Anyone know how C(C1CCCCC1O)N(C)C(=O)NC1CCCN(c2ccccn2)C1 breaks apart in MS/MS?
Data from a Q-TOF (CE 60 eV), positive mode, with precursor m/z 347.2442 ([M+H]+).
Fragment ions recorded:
m/z,intensidade
133.077,1.00
161.108,0.54
107.061,0.21
204.114,0.13
78.034,0.11
95.086,0.07
116.050,0.05
132.069,0.05
